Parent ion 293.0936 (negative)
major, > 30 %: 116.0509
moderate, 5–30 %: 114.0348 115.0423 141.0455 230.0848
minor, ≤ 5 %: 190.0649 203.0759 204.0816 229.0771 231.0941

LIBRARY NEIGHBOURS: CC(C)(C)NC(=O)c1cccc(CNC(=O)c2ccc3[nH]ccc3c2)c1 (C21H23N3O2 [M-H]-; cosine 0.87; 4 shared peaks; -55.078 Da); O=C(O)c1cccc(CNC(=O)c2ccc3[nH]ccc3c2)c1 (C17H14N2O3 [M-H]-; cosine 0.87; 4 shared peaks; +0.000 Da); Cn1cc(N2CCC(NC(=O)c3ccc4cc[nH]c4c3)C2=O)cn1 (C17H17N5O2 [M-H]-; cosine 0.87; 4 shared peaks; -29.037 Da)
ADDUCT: [M-H]-
NEUTRAL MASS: 294.1004
FORMULA: C17H14N2O3
PRECURSOR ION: C17H13N2O3-
GROUPS: carboxylic acid; amide; benzene ring; indole
SMILES: Cc1ccc(C(=O)O)cc1NC(=O)c1cccc2cc[nH]c12
INSTRUMENT: Bruker timsTOF Pro 2
COLLISION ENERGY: 60 eV
CCS: 166.3
